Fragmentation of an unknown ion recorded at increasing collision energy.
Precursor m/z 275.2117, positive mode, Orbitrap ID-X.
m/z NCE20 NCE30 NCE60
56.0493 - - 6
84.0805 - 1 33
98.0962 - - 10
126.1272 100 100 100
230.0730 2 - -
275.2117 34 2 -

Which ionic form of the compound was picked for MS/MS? [M+H]+
Main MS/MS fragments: 126.1272 C8H16N+, 84.0805 C5H10N+
What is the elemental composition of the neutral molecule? C17H26N2O
Q: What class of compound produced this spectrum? Amino acids, peptides, and analogues
Library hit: Ropivacaine
Compound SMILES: CCCN1CCCCC1C(=O)Nc1c(C)cccc1C
